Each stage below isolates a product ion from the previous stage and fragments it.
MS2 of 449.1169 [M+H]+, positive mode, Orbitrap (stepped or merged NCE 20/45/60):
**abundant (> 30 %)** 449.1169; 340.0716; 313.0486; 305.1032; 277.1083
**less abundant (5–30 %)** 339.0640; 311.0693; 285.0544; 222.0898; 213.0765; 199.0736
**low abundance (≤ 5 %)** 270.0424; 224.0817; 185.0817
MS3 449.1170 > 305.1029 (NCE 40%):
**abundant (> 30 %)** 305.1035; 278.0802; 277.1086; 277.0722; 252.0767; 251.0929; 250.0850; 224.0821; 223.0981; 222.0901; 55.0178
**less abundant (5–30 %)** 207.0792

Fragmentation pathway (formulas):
C24H19ClFN4O2+ -(C7H6ClF)-> C17H13N4O2+
1. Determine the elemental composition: C24H18ClFN4O2
2. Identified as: Allitinib
3. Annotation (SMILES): C=CC(=O)Nc1ccc2ncnc(Nc3ccc(OCc4cccc(F)c4)c(Cl)c3)c2c1
